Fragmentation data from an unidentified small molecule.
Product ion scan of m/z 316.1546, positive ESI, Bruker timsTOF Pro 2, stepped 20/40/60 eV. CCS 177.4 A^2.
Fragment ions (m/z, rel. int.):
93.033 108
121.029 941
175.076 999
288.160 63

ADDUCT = [M+H-NH3]+
PRECURSOR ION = C18H22NO4+
FORMULA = C18H24N2O4
GROUPS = amide; methoxy; benzene ring; pyrrolidine
SMILES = c1cc(C(=O)N2CCCC2(COC)C(N)=O)ccc1OC1CCC1
